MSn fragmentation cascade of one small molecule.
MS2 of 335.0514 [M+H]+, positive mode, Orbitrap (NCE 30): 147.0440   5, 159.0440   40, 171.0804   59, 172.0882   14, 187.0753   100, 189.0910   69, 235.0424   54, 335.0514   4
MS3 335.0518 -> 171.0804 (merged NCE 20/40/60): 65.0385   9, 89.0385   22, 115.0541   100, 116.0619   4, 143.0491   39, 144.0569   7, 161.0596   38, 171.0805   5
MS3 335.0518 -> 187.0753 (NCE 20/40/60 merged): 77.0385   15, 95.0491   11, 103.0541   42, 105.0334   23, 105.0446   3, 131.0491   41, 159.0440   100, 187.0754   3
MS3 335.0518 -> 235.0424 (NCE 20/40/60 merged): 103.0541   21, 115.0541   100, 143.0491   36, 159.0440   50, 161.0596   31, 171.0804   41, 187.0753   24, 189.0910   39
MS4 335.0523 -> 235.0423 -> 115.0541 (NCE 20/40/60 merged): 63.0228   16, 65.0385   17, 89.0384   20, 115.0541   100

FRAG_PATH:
C15H15N2O3S2+ -(C3H4N2O2S2)-> C12H11O+
C15H15N2O3S2+ -(C3H4N2S)-> C12H11O3S+ -(C3H4O3S)-> C9H7+
{"formula": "C15H14N2O3S2", "smiles": "c1ccc2c(S(=O)(=O)Nc3nccs3)ccc(OCC)c2c1"}
